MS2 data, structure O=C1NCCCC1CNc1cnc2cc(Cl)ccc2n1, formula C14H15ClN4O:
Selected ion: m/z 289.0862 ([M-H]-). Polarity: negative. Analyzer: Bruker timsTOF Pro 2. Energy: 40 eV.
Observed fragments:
strong (>30%): 178.0186 [C8H5ClN3-]
medium (5-30%): 151.0072 98.0612 [C5H8NO-] 96.0454 [C5H6NO-]
weak (<5%): 115.0299
